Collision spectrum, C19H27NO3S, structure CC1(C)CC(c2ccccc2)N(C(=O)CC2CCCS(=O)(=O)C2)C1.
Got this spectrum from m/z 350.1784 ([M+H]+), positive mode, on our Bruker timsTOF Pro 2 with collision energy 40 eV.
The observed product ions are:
72.082 4 C4H10N+
81.070 10 C6H9+
83.086 4 C6H11+
84.045 4 C4H6NO+
91.055 10 C7H7+
98.097 4 C6H12N+
115.055 4 C9H7+
117.070 88 C9H9+
131.086 7 C10H11+
147.048 87 C6H11O2S+
159.117 42 C12H15+
175.043 100 C7H11O3S+
176.144 18 C12H18N+
242.154 56 C16H20NO+
284.202 4 C19H26NO+
